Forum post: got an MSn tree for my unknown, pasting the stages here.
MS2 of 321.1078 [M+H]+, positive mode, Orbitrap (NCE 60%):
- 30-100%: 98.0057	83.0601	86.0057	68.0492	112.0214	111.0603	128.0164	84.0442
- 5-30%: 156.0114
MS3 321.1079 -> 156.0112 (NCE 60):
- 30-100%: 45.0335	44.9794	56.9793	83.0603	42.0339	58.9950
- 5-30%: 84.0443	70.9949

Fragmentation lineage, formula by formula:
C13H19F2N2O3S+ -(C7H13F2NO)-> C6H6NO2S+
Question: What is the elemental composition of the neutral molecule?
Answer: C13H18F2N2O3S
Question: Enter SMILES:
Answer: COCc1ncc(C(=O)NCC2(O)CCC(F)(F)CC2)s1
